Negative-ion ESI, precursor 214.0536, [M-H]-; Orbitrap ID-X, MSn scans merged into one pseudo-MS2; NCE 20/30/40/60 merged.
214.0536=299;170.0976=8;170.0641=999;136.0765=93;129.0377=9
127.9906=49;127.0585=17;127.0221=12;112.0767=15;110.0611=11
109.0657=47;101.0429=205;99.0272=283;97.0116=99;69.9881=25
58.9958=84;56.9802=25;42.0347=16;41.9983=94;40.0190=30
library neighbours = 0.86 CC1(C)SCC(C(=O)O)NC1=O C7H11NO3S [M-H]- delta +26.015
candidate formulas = C6H11F2NO5 (+1.6 ppm), C7H15F2NS2 (-2.4 ppm), C9H13NO3S (-3.4 ppm); 5 CHNOPSFCl formulas within 5 ppm
formula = C9H13NO3S
precursor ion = C9H12NO3S-
fragments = 170.0641 C8H12NOS-; 136.0765 C8H10NO-; 109.0657 C7H9O-; 101.0429 C5H9S-; 99.0272 C5H7S-; 97.0116 C5H5S-; 58.9958 C2H3S-; 41.9983 CNO-
neutral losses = CO2 (carbon dioxide) to 170.0641
smiles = C(=O)(O)C1CSC2(CCCC2)C(=O)N1
name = (8S)-10-OXO-6-THIA-9-AZASPIRO[4.5]DECANE-8-CARBOXYLIC ACID
